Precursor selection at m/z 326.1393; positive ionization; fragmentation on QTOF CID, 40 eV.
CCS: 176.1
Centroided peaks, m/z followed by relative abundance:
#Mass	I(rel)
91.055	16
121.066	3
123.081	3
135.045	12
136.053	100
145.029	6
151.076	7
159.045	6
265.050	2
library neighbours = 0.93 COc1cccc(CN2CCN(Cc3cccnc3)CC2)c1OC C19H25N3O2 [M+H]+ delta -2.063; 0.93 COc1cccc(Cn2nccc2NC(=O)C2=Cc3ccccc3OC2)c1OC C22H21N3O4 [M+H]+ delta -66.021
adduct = [M+H]+
neutral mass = 325.1314
candidate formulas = C19H19NO4 (+1.9 ppm), C11H23N3O6S (+3.9 ppm), C14H28ClNOS2 (+6.0 ppm); 44 CHNOPSFCl formulas within 10 ppm
formula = C19H19NO4
fragments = 159.045 C10H7O2+; 151.076 C9H11O2+; 145.029 C9H5O2+; 136.053 C8H8O2+; 135.045 C8H7O2+; 91.055 C7H7+
smiles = N(C)(Cc1cccc(OC)c1OC)C(=O)c1cc2ccccc2o1
name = N-[(2,3-dimethoxyphenyl)methyl]-N-methyl-1-benzofuran-2-carboxamide
